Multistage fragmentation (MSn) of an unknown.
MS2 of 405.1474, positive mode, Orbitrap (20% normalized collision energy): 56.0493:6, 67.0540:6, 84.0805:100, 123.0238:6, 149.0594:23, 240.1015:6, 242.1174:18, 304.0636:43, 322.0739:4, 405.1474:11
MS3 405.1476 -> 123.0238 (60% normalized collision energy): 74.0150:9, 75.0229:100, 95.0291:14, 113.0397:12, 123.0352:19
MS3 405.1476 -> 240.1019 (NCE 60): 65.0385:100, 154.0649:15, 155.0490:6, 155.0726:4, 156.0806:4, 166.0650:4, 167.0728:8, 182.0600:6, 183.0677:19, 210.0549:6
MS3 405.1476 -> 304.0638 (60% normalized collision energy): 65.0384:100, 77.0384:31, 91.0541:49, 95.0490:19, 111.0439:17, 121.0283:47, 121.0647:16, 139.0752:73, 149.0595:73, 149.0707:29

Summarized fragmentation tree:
C20H25N2O5S+ -(C5H11NO3S)-> C15H14NO2+
C20H25N2O5S+ -(C5H11NO)-> C15H14NO4S+
Fragmented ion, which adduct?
[M+H]+
Assigned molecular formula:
C20H24N2O5S
Suggested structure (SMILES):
C1(CNS(=O)(=O)c2ccc(NC(=O)c3cccc(OCC)c3)cc2)CCCO1
